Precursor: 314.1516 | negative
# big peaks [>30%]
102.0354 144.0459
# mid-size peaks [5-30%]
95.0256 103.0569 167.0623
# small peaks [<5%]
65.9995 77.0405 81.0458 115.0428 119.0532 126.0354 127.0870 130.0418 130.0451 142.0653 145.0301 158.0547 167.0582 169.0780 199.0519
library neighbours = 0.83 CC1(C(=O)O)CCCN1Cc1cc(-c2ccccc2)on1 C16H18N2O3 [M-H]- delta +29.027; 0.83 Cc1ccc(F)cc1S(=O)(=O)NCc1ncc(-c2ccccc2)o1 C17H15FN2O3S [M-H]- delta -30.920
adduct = [M-H]-
candidate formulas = C17H21N3O3 (+1.9 ppm), C14H25ClF3NO (+3.8 ppm), C8H26N7O2PS (-5.6 ppm), C9H26ClN7OS (-6.1 ppm), C10H18FN9O2 (+6.8 ppm); 34 CHNOPSFCl formulas within 10 ppm
formula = C17H21N3O3
fragments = 167.0623 C11H7N2-, 144.0459 C9H6NO-, 95.0256 C4H3N2O-
smiles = CC(C)CNC(=O)CNC(=O)Cc1cc(-c2ccccc2)on1
instrument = Bruker timsTOF Pro 2
collision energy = 60 eV
ccs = 182.7
